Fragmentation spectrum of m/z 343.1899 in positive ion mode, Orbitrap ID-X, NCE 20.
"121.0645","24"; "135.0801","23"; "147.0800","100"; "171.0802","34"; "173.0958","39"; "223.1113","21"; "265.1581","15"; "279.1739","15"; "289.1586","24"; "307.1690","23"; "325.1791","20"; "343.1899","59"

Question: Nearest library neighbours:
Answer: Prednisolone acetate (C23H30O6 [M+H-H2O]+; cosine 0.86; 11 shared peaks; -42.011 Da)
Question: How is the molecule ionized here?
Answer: [M+H-H2O]+
Question: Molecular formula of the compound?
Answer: C21H28O5
Question: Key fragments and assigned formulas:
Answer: 173.0958 C12H13O+, 171.0802 C12H11O+, 147.0800 C10H11O+
Question: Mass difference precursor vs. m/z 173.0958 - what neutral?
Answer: C9H14O3
Question: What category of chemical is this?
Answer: Lipids and lipid-like molecules > Steroids and steroid derivatives > Hydroxysteroids
Question: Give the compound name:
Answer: prednisolone
Question: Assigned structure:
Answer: CC12C=CC(=O)C=C1CCC1C2C(O)CC2(C)C1CCC2(O)C(=O)CO
